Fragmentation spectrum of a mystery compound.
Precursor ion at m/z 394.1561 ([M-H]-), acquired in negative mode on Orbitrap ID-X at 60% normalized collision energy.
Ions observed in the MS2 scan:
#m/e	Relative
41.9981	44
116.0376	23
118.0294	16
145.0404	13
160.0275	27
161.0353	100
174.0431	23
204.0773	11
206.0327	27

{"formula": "C22H22FN3O3", "smiles": "O=C(c1ccc(F)cc1)C1CCN(CCn2c(=O)[nH]c3ccccc3c2=O)CC1", "name": "Ketanserin"}
